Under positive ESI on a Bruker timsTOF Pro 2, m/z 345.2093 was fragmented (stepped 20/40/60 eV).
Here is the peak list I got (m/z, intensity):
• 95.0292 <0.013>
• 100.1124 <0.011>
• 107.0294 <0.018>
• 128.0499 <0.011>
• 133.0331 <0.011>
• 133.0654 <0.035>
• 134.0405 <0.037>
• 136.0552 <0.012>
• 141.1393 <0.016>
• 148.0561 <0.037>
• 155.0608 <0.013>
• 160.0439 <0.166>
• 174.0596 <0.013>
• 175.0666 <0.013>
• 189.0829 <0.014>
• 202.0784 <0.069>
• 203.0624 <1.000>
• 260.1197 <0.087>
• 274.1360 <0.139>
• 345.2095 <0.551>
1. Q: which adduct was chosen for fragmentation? [M+H]+
2. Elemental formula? C19H25FN4O
3. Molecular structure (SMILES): CCC1CN(C)CCCN1C(=O)c1cc(C)n(-c2cccc(F)c2)n1
